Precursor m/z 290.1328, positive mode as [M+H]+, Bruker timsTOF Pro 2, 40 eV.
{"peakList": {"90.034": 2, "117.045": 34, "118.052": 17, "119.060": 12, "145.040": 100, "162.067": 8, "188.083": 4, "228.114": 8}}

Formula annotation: C15H19N3OS. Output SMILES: CCSC1CCC(NC(=O)c2ccc3[nH]cnc3c2)C1. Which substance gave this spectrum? N-[3-(ethylsulfanyl)cyclopentyl]-1H-1,3-benzodiazole-5-carboxamide.
